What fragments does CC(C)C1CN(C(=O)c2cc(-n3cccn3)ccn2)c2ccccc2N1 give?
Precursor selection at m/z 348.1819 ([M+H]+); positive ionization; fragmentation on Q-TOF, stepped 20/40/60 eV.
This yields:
s, >30%:
133.0763 [C8H9N2+]	144.0560 [C8H6N3+]	348.1831 [C20H22N5O+]
m, 5-30%:
76.0187 [C5H2N+]	132.0685 [C8H8N2+]	176.1312 [C11H16N2+]	262.1094 [C15H12N5+]	330.1722 [C20H20N5+]
w, <5%:
92.0499 [C6H6N+]	172.0509 [C9H6N3O+]	175.1233 [C11H15N2+]	274.1094 [C16H12N5+]
